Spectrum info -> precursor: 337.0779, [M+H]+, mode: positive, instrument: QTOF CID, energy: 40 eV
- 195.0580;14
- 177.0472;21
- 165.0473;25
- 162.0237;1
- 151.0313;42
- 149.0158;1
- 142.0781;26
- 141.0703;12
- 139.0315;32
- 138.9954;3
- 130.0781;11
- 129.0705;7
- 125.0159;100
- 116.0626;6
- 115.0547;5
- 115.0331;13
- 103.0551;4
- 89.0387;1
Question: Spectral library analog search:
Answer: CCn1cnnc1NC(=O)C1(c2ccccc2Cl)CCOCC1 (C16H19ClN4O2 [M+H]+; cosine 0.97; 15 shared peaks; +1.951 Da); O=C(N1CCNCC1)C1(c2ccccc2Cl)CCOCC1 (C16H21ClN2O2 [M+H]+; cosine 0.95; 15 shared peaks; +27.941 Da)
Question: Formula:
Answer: C16H17ClN2O2S
Question: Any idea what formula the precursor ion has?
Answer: C16H18ClN2O2S+
Question: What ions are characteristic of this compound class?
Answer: 125.0159 = chlorobenzyl
Question: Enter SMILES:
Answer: O1CCC(C(=O)Nc2ncc(C)s2)(c2ccccc2Cl)CC1
